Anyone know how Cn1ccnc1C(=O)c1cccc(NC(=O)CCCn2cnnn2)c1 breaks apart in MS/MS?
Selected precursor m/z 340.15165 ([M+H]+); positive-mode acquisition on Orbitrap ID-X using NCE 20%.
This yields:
| m/z | rel. int. | ion |
|---|---|---|
| 83.06020 | 29 | C4H7N2+ |
| 111.05512 | 21 | C5H7N2O+ |
| 120.04436 | 24 | C7H6NO+ |
| 127.04999 | 57 |  |
| 188.07066 | 59 | C11H10NO2+ |
| 202.09734 | 278 | C11H12N3O+ |
| 227.09271 | 126 |  |
| 252.11302 | 26 | C15H14N3O+ |
| 270.12369 | 999 | C15H16N3O2+ |
| 312.14560 | 405 |  |
| 340.15121 | 320 | C16H18N7O2+ |
